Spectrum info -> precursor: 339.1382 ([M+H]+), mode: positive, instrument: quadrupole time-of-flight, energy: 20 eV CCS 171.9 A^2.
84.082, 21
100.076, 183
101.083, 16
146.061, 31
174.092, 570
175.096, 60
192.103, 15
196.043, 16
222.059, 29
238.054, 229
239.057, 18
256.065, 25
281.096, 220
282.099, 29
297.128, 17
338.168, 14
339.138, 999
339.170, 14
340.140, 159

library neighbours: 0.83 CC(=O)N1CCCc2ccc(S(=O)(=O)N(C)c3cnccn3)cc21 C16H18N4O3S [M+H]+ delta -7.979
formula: C16H22N2O4S
fragments: 281.096 C13H17N2O3S+; 238.054 C11H12NO3S+; 174.092 C11H12NO+
rdbe: 7
smiles: CC(=O)N1CCCc2ccc(S(=O)(=O)N3CCOCC3C)cc21
